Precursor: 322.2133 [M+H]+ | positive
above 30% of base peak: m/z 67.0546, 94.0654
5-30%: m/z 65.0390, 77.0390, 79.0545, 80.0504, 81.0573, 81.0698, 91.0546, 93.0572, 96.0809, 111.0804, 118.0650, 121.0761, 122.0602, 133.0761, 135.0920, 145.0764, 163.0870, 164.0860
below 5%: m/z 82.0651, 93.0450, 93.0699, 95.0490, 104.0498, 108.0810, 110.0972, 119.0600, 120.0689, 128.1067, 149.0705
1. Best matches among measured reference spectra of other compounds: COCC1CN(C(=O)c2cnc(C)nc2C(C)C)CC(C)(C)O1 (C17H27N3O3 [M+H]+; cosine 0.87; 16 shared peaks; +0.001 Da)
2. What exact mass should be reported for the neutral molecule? 321.2052
3. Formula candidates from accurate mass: C17H27N3O3 (+2.4 ppm), C15H32NO4P (-2.7 ppm), C17H27F4N (-6.0 ppm), C10H24FN9O2 (+7.2 ppm), C14H31N3O3S (-8.1 ppm); 14 CHNOPSFCl formulas within 10 ppm
4. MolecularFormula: C17H27N3O3
5. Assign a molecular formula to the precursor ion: C17H28N3O3+
6. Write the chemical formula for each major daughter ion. 163.0870 C9H11N2O+; 145.0764 C9H9N2+; 135.0920 C8H11N2+; 122.0602 C7H8NO+; 111.0804 C7H11O+; 96.0809 C6H10N+; 94.0654 C6H8N+; 67.0546 C5H7+
7. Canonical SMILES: COC1(C(C)NC(=O)c2cnc(C)nc2C(C)C)CCOCC1
8. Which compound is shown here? N-[1-(4-methoxyoxan-4-yl)ethyl]-2-methyl-4-(propan-2-yl)pyrimidine-5-carboxamide
9. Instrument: Bruker timsTOF Pro 2
10. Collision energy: 60 eV
11. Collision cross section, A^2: 184.1
